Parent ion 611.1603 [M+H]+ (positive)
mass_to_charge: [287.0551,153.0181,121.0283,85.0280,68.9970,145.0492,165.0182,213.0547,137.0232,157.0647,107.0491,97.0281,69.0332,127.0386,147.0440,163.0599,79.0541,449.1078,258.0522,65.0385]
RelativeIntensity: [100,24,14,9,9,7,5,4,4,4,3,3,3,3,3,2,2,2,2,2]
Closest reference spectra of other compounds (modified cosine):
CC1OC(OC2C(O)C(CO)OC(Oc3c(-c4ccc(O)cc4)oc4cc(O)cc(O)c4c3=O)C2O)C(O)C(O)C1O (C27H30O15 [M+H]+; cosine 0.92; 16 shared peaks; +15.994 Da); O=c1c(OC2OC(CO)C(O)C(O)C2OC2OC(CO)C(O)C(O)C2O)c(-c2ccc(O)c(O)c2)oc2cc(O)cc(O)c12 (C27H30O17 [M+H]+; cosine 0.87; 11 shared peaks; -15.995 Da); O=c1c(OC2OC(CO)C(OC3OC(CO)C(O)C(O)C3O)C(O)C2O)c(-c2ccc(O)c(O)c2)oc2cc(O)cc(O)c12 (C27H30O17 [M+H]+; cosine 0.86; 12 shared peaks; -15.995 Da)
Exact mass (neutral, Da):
610.1534
Best-fit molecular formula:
C27H30O16
Identify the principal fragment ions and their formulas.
287.0551 C15H11O6+; 153.0181 C7H5O4+; 85.0280 C4H5O2+
Signature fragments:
153.0181 = flavonoid A-ring RDA ion (1,3A+)
RDBE:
13
What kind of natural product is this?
Shikimates and Phenylpropanoids > Flavonoids
Translate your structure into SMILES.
O=c1c(OC2OC(COC3OC(CO)C(O)C(O)C3O)C(O)C(O)C2O)c(-c2ccc(O)cc2)oc2cc(O)cc(O)c12
State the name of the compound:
Kaempferol 3-O-gentiobioside
Taxa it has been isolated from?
Senna alata, Tribulus terrestris, among others
MS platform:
Orbitrap ID-X, MSn scans merged into one pseudo-MS2
Which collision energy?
merged NCE 15/20/40/60
